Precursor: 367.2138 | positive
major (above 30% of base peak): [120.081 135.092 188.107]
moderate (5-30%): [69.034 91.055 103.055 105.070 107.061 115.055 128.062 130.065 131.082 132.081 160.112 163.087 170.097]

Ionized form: [M+H]+
Which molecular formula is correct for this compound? C21H26N4O2
Best-matching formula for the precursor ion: C21H27N4O2+
Suggested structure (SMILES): O=C(Cc1n[nH]c2c1CCCC2)NC(CN1CCCC1=O)c1ccccc1
Instrument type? Bruker timsTOF Pro 2
Which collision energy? 60 eV
CCS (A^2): 193.6
